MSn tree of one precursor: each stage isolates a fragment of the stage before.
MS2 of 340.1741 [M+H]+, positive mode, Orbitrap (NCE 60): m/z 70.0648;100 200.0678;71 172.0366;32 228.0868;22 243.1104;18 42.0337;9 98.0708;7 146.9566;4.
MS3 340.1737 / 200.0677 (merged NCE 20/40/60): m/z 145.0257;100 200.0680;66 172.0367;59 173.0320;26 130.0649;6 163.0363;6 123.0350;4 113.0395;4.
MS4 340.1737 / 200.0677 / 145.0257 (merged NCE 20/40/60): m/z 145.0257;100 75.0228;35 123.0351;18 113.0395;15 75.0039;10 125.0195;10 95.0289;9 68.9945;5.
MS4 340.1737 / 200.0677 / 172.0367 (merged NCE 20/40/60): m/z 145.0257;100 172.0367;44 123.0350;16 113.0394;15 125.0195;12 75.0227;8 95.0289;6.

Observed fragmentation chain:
C16H21F3N5+, minus C6H12N4 gives C10H9F3N+, minus C3H5N gives C7H4F3+
C16H21F3N5+, minus C6H12N4 gives C10H9F3N+, minus C2H4 gives C8H5F3N+
- MolecularFormula: C16H20F3N5
- SMILES: Cc1nnc(CN2CCN(c3cccc(C(F)(F)F)c3)CC2)n1C
